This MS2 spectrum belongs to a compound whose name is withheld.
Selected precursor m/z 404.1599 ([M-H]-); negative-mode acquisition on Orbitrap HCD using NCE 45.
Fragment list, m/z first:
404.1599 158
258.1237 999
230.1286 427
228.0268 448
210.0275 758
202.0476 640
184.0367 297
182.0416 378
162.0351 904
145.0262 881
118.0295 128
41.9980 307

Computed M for [M-H]-: 404.1599 + 1.0073 = 405.1672
Taking C21H22F3N3O2 from the 59 candidates at 5 ppm (+1.9 ppm error, RDBE 11).
Main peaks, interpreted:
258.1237 C14H16N3O2-, loss of C7H5F3
230.1286 C13H16N3O-, loss of C8H5F3O
184.0367 C9H5F3N-, loss of C12H16N2O2
145.0262 C7H4F3-, loss of C14H17N3O2
118.0295 C7H4NO-, loss of C14H17F3N2O
41.9980 CNO-, loss of C20H21F3N2O; cyanate
Formula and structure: C21H22F3N3O2; O=C(CNC(=O)c1cccc(C(F)(F)F)c1)NC1CCN(Cc2ccccc2)C1
